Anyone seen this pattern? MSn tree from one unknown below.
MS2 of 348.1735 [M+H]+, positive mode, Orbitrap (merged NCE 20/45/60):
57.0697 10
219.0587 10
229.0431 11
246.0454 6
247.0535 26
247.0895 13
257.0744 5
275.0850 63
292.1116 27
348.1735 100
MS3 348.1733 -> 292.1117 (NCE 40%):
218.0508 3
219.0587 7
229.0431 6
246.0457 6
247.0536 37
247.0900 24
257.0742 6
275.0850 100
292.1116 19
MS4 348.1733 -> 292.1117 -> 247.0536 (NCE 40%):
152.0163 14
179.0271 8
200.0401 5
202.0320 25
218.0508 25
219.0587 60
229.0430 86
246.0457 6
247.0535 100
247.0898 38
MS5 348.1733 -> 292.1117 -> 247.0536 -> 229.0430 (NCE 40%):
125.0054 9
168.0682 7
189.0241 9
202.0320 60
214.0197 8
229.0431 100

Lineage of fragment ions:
C18H26N3O2S+ -(C4H8)-> C14H18N3O2S+ -(C2H7N)-> C12H11N2O2S+ -(H2O)-> C12H9N2OS+
1. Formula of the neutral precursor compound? C18H25N3O2S
2. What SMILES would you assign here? CCOc1ccc2nc(N3CCC(C(=O)NC(C)(C)C)C3)sc2c1
